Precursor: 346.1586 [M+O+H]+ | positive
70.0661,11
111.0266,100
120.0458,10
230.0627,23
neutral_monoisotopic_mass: 329.1562. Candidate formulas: C18H23N3OS (+0.7 ppm), C10H27N5O3S2 (+2.7 ppm), C8H18F3N9O2 (+8.7 ppm), C10H24FN5O4S (+9.4 ppm); 40 CHNOPSFCl formulas within 10 ppm. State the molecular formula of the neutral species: C18H23N3OS. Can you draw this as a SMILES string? Cc1ccc(CNc2ccc(C(=O)N3CCN(C)CC3)cc2)s1. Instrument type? Bruker timsTOF Pro 2. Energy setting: 40 eV. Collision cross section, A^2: 192.1.
